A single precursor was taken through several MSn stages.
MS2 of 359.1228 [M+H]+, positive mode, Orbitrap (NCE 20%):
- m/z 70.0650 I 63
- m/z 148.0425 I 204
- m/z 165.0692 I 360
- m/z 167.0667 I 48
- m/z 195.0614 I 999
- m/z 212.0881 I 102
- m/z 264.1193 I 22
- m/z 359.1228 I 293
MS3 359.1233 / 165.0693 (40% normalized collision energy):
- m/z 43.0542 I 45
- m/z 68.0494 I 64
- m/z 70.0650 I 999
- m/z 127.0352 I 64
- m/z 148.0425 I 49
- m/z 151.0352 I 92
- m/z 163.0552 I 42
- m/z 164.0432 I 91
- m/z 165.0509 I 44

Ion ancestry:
C16H21F2N2O3S+, minus C11H8F2O gives C5H13N2O2S+
1. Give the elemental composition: C16H20F2N2O3S
2. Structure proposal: CC1(c2ccc(F)c(F)c2)CC1C(=O)NC1CC(NS(C)(=O)=O)C1
